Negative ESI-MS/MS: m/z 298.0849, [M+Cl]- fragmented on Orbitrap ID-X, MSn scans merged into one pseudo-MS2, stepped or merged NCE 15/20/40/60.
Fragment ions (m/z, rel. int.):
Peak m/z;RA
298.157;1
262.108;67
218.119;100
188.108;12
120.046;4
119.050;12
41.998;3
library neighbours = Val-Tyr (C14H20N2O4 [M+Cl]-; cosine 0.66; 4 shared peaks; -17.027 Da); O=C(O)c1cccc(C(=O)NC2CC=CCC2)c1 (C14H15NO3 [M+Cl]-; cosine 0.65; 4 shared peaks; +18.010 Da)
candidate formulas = C12H19F2NOS (-0.2 ppm), C14H17NO4 (-1.0 ppm), C7H17N7O2S (-3.6 ppm), C15H18FNS (+4.2 ppm); 8 CHNOPSFCl formulas within 5 ppm
formula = C14H17NO4
smiles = CC1(C)OCCC1NC(=O)c1ccc(C(=O)O)cc1
